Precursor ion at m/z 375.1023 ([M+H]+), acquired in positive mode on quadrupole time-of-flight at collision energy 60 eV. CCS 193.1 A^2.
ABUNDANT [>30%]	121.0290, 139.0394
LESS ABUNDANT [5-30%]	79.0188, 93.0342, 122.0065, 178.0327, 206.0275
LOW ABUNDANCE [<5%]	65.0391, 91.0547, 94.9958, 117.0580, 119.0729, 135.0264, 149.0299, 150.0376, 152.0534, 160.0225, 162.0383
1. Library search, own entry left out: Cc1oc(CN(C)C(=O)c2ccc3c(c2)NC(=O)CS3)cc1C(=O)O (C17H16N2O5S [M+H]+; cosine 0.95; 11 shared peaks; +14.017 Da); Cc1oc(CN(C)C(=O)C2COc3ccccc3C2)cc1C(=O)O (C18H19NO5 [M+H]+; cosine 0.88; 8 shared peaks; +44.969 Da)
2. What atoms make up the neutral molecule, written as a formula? C18H18N2O5S
3. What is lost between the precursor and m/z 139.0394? C11H12N2O2S
4. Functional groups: carboxylic acid, amide, lactam, thioether, benzene ring, furan
5. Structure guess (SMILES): Cc1oc(CN(C)C(=O)c2ccc3c(c2)NC(=O)C(C)S3)cc1C(=O)O
